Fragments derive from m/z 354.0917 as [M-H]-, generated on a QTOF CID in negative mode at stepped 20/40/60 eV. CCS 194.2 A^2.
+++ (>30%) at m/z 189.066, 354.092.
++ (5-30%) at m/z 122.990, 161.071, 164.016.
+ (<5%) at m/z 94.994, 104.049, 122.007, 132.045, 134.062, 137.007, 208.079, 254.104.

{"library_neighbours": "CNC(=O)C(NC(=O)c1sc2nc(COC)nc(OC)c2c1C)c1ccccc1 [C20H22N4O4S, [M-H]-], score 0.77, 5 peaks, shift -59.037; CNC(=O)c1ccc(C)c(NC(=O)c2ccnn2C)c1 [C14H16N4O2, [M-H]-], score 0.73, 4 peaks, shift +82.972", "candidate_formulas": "C18H17N3O3S (-0.2 ppm), C16H19FNO5P (+1.4 ppm), C14H13N9OS (+7.3 ppm), C14H23ClFNO4S (-8.6 ppm); 94 CHNOPSFCl formulas within 10 ppm", "formula": "C18H17N3O3S", "fragments": "189.066 C10H9N2O2-; 164.016 C8H6NOS-; 161.071 C9H9N2O-; 122.007 C6H4NS-; 104.049 C7H6N-", "smiles": "c1oc(-c2csc(C)n2)cc1C(=O)NCc1cccc(C(=O)NC)c1", "name": "5-(2-methyl-1,3-thiazol-4-yl)-N-{[3-(methylcarbamoyl)phenyl]methyl}furan-3-carboxamide"}
